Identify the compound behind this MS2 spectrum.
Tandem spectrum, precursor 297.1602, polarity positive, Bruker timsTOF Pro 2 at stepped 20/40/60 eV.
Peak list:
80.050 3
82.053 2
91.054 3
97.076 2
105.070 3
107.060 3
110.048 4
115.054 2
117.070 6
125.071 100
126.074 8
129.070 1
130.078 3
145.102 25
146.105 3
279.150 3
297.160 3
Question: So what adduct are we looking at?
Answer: [M+H]+
Question: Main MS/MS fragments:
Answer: 145.102 C11H13+; 125.071 C6H9N2O+; 117.070 C9H9+; 110.048 C5H6N2O+; 107.060 C6H7N2+
Question: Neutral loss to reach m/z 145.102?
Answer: C7H8N2O2
Question: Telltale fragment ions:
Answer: 91.054 = benzyl/tropylium
Question: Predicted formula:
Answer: C18H20N2O2
Question: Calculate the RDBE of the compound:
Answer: 10
Question: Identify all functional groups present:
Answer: amide, benzene ring, pyridine
Question: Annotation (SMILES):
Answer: Cn1cccc(NC(=O)Cc2ccc3c(c2)CCCC3)c1=O
